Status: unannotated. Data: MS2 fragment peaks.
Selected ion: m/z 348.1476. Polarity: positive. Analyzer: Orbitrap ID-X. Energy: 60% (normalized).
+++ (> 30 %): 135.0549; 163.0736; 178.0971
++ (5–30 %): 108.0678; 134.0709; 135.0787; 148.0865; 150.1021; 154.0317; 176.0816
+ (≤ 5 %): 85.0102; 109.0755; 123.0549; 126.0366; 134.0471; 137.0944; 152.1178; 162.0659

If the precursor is [M+H]+, then M = 348.1476 - 1.0073 = 347.1403 Da.
Even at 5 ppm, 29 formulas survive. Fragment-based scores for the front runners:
C13H19F2N5O4 -0.5 ppm, 95%
C18H22ClN3O2 +0.8 ppm, 95%
C17H22N3O3P +1.3 ppm, 95%
C16H21N5O2S -3.7 ppm, 100%
C16H21N5O2S explains the most fragment signal, so it is taken as the formula (-3.7 ppm, 9 rings plus double bonds).
MS2 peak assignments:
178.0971 C9H12N3O+, loss of C7H10N2OS
163.0736 C8H9N3O+, loss of C8H13N2OS
135.0787 C7H9N3+, loss of C9H13N2O2S
135.0549 C7H7N2O+, loss of C9H15N3OS
134.0709 C7H8N3+, loss of C9H14N2O2S
Rough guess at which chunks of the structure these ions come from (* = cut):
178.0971 *C(=O)Nc1ccc(C)nc1N(C)C
135.0549 *C(=O)Nc1ccc(C)nc1*
The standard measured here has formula C16H21N5O2S and structure Cc1ccc(NC(=O)NCc2nc3c(s2)COCC3)c(N(C)C)n1.
